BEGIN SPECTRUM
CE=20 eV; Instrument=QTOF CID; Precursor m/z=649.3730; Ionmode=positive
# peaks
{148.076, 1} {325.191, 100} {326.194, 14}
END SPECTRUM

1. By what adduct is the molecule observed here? [2M+H]+
2. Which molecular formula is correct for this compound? C20H24N2O2
3. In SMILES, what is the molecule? CN(C)c1ccc(C(=O)N2CCC(Oc3ccccc3)CC2)cc1
